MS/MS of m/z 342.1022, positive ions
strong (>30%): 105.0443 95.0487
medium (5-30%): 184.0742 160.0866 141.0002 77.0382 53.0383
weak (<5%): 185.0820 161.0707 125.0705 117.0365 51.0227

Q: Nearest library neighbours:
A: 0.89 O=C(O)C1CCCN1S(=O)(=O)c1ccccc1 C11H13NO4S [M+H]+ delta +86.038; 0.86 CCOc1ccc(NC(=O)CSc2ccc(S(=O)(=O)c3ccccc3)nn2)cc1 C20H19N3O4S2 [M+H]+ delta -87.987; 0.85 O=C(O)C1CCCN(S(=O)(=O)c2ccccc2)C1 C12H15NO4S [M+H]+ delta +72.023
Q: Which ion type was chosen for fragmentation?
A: [M+H]+
Q: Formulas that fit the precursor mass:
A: C16H15N5O2S (+0.8 ppm), C11H19NO11 (-2.6 ppm), C13H13F6N3O (-4.0 ppm), C11H21ClF4NO2P (+4.3 ppm); 39 CHNOPSFCl formulas within 5 ppm
Q: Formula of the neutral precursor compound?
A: C16H15N5O2S
Q: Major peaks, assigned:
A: 185.0820 C10H9N4+; 184.0742 C10H8N4+; 160.0866 C9H10N3+; 141.0002 C6H5O2S+; 77.0382 C6H5+
Q: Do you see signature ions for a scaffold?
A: 77.0382 = phenyl
Q: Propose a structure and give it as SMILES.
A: Cc1nc(NC(N)=NS(=O)(=O)c2ccccc2)nc2ccccc12
Q: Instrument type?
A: Orbitrap ID-X
Q: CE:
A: NCE 60
